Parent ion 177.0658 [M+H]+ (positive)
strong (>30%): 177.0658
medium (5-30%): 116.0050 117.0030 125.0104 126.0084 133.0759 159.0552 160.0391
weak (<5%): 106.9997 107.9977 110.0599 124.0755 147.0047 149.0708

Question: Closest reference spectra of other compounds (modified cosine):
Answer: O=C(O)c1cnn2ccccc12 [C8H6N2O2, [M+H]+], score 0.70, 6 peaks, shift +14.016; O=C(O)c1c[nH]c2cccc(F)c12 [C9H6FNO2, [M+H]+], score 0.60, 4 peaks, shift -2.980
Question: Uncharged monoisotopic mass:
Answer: 176.0586
Question: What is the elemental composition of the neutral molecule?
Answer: C9H8N2O2
Question: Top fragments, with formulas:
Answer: 160.0391 C9H6NO2+, 159.0552 C9H7N2O+, 133.0759 C8H9N2+
Question: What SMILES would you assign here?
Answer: Cc1ccn2ncc(C(=O)O)c2c1
Question: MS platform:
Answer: Orbitrap ID-X
Question: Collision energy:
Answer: NCE 20
